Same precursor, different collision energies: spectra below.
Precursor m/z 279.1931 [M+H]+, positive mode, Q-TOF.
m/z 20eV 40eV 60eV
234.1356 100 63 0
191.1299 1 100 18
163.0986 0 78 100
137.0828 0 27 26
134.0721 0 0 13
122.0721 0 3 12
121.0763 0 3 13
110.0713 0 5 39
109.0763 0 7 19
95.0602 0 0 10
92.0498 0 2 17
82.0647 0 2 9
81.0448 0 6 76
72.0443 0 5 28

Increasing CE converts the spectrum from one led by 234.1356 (C11H16N5O+) to one led by 163.0986 (C8H11N4+).
FRAGMENTS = 234.1356 C11H16N5O+, 191.1299 C10H15N4+, 163.0986 C8H11N4+, 137.0828 C6H9N4+, 134.0721 C7H8N3+, 122.0721 C6H8N3+, 121.0763 C7H9N2+, 110.0713 C5H8N3+
FORMULA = C13H22N6O
SMILES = Cc1nnc(N2CCCC(NC(=O)N(C)C)C2)nc1C
